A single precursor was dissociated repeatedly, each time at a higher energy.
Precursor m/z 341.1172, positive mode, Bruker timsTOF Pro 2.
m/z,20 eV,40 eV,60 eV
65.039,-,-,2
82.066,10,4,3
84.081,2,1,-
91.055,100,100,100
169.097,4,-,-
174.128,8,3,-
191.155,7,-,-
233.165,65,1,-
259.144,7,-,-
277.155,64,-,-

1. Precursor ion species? [M+H]+
2. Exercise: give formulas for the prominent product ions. 91.055 C7H7+; 82.066 C5H8N+
3. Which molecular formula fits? C15H20N2O5S
4. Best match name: 2-[(1-phenylmethanesulfonylpiperidin-4-yl)carbamoyl]acetic acid
5. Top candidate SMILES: O=C(CC(=O)O)NC1CCN(S(=O)(=O)Cc2ccccc2)CC1
